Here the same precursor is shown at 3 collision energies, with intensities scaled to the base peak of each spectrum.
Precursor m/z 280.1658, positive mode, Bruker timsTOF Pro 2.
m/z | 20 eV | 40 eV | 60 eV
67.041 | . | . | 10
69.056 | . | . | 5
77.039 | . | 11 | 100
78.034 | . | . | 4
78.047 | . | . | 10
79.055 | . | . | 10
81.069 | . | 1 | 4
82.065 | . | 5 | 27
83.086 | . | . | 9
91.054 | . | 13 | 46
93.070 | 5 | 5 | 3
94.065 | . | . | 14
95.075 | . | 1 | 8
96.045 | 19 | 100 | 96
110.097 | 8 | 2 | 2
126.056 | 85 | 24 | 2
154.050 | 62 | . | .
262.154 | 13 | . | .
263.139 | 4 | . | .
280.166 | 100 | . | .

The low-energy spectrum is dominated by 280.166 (C14H22N3O3+), the high-energy spectrum by 77.039 (C6H5+).
1. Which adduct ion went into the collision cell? [M+H]+
2. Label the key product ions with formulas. 262.154 C14H20N3O2+, 154.050 C7H8NO3+, 126.056 C6H8NO2+, 96.045 C5H6NO+, 94.065 C6H8N+, 91.054 C7H7+, 82.065 C5H8N+, 79.055 C6H7+
3. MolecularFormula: C14H21N3O3
4. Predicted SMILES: Cc1cc(COCC(=O)NC2CC(N)C23CCC3)no1
